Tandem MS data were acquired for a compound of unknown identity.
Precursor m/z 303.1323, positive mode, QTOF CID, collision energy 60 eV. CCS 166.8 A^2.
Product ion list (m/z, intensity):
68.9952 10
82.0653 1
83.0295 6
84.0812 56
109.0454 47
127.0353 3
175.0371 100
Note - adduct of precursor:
[M+H]+
Which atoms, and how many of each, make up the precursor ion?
C14H18F3N2O2+
What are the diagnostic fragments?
84.0812 = tetrahydropyridinium (piperidine type)
Chemical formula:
C14H17F3N2O2
Translate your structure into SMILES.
NC1CCCN(C(=O)Cc2ccc(OC(F)(F)F)cc2)C1
Give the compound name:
1-(3-aminopiperidin-1-yl)-2-[4-(trifluoromethoxy)phenyl]ethan-1-one
